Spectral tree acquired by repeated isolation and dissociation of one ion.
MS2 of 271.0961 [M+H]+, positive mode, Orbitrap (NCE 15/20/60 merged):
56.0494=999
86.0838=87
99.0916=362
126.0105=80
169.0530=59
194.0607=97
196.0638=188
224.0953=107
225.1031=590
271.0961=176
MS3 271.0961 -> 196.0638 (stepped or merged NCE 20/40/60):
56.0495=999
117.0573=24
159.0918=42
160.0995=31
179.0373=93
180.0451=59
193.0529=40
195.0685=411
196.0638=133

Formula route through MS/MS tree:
C11H16ClN4O2+ -(C2H5NO2)-> C9H11ClN3+
{"formula": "C11H15ClN4O2", "class": "Organoheterocyclic compounds > Pyridines and derivatives > Halopyridines", "smiles": "CCN(Cc1ccc(Cl)nc1)C(=C[N+](=O)[O-])NC", "name": "Nitenpyram"}
